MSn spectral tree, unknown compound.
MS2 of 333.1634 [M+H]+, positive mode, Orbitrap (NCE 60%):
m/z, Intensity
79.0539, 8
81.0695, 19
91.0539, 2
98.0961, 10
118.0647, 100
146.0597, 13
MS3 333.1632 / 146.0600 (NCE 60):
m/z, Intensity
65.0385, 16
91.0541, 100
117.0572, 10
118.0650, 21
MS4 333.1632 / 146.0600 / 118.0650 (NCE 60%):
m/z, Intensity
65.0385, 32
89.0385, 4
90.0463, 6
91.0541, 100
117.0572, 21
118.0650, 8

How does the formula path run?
C18H25N2O2S+, minus C9H17NOS gives C9H8NO+, minus CO gives C8H8N+
Which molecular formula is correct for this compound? C18H24N2O2S. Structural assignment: CCSC1CCCCN(C(=O)CN2C(=O)Cc3ccccc32)C1.
